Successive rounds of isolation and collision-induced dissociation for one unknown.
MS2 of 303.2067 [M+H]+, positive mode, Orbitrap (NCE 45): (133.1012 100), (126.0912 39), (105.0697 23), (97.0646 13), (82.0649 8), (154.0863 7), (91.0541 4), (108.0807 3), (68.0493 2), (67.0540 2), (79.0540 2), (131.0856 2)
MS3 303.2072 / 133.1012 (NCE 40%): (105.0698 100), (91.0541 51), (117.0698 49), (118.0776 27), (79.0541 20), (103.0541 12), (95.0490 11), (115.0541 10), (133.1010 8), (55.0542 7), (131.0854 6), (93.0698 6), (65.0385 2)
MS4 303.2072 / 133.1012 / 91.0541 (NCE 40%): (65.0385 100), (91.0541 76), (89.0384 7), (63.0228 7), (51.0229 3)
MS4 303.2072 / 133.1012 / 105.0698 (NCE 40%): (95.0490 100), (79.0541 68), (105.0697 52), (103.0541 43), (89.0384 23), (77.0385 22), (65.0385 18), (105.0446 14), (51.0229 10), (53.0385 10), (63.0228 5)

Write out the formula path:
C18H27N2O2+, minus C8H14N2O2 gives C10H13+, minus C3H6 gives C7H7+
C18H27N2O2+, minus C8H14N2O2 gives C10H13+, minus C2H4 gives C8H9+
Question: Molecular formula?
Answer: C18H26N2O2
Question: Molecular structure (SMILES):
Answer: CC(C)c1ccc(CNC(=O)C23CCOCC2CNC3)cc1
Question: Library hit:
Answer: rac-(3aR,7aR)-N-{[4-(propan-2-yl)phenyl]methyl}-octahydropyrano[3,4-c]pyrrole-7a-carboxamide
